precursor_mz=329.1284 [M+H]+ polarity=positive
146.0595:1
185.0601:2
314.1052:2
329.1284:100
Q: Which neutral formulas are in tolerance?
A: C21H16N2O2 (-0.2 ppm), C14H21F4O2P (-1.2 ppm), C15H21ClF4O (-1.8 ppm), C16H16F4N2O (+3.8 ppm); 30 CHNOPSFCl formulas within 5 ppm
Q: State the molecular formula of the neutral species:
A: C21H16N2O2
Q: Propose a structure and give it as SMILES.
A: COc1cc2ccccc2cc1C(=O)Nc1cccc2ncccc12
Q: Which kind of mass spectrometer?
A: Orbitrap ID-X
Q: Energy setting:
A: NCE 20%
